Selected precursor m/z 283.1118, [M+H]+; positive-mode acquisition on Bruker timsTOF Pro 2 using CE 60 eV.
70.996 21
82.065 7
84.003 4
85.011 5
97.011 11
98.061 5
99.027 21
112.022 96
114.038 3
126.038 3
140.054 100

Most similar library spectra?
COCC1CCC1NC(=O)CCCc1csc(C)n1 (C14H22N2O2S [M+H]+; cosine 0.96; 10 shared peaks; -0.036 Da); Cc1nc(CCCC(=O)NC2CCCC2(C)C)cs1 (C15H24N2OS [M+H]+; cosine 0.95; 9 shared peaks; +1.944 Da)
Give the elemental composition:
C13H18N2O3S
The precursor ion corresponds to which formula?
C13H19N2O3S+
Peak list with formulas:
140.054 C7H10NS+, 112.022 C5H6NS+, 98.061 C5H8NO+, 97.011 C5H5S+, 82.065 C5H8N+
Resolved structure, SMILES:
Cc1nc(CCCC(=O)N2CCC(C(=O)O)C2)cs1
